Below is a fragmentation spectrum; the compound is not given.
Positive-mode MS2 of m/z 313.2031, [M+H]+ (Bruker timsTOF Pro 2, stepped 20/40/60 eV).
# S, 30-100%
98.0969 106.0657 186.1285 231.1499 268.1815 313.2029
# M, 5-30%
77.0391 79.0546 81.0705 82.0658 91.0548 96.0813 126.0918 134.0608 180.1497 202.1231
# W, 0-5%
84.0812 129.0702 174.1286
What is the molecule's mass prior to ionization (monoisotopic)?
312.1950
Is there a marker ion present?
91.0548 = benzyl/tropylium
Which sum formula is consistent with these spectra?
C18H24N4O
What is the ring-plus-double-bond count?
9
What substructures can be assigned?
amide, tertiary amine, benzene ring, piperidine, pyrazole
Inferred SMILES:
Cc1cnn(CC2CCCCN2C(C(N)=O)c2ccccc2)c1
